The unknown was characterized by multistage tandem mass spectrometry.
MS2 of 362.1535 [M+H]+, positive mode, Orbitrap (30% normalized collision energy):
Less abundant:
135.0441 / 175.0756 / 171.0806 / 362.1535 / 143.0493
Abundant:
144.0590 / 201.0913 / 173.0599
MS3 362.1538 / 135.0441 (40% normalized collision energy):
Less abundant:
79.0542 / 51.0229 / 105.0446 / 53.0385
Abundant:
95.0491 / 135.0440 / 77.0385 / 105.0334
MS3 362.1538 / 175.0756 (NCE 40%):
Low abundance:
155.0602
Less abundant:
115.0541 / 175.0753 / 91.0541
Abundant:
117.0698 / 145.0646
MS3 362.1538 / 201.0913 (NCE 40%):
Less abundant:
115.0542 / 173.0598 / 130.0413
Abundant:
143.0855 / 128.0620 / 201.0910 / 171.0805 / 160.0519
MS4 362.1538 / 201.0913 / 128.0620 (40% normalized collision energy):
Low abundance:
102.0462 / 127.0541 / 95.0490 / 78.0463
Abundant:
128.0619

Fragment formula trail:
C18H24N3O3S+, minus C10H17N3OS gives C8H7O2+
C18H24N3O3S+, minus C7H13N3OS gives C11H11O2+
C18H24N3O3S+, minus C5H11N3OS gives C13H13O2+, minus C3H5O2 gives C10H8+
{"formula": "C18H23N3O3S", "smiles": "c1(CCC)nsc(NCC2(c3ccc4c(c3)OCO4)CCOCC2)n1"}
